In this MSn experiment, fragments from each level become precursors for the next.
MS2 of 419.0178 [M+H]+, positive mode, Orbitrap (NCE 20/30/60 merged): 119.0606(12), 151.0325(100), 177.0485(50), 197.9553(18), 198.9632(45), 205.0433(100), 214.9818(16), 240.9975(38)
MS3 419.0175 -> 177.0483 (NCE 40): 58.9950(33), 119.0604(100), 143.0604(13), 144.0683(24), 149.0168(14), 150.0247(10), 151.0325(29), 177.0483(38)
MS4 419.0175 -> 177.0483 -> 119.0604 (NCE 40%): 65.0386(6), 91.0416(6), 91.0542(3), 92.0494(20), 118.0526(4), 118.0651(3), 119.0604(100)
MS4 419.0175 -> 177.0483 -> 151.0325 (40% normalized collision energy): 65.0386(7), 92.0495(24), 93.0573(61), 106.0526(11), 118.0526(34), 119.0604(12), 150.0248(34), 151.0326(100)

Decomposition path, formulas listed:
C17H16BrN4O2S+ -(C8H7BrN2O2)-> C9H9N2S+ -(C2H2S)-> C7H7N2+
C17H16BrN4O2S+ -(C8H7BrN2O2)-> C9H9N2S+ -(C2H2)-> C7H7N2S+
Formula	C17H15BrN4O2S
Smiles	c1(SC(C)C(=O)NN=Cc2cc(Br)ccc2O)nc2ccccc2[nH]1
Name	KH7
